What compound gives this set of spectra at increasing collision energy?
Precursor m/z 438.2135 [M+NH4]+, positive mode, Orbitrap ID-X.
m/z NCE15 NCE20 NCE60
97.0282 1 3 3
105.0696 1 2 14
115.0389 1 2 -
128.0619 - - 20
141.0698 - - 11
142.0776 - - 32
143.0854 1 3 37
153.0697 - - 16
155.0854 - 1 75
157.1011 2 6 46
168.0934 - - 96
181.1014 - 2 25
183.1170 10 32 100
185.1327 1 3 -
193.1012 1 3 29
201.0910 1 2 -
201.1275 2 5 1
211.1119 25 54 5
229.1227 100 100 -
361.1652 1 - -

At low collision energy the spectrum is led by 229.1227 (C15H17O2+); at high energy, 183.1170 (C14H15+) takes over.
Question: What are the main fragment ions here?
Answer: 229.1227 C15H17O2+, 211.1119 C15H15O+, 193.1012 C15H13+, 183.1170 C14H15+, 181.1014 C14H13+
Question: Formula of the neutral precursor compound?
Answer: C22H28O8
Question: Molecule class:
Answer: Lipids and lipid-like molecules / Prenol lipids
Question: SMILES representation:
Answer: C1C=C(C)CC(OC(=O)C(=CCO)CO)C2C(=C)C(=O)OC2C=C(C)C1OC(C)=O
Question: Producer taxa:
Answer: Schkuhria pinnata, Eupatorium cannabinum, Eupatorium glehnii and 8 more
